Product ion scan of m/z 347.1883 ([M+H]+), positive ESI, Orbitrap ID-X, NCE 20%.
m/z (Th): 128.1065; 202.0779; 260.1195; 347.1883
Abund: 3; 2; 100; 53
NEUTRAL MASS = 346.1805
FORMULA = C18H23FN4O2
FRAGMENTS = 260.1195 C14H15FN3O+
SMILES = Cc1nc2cc(F)cc(C(=O)NC(C)CN3CCOCC3)c2nc1C
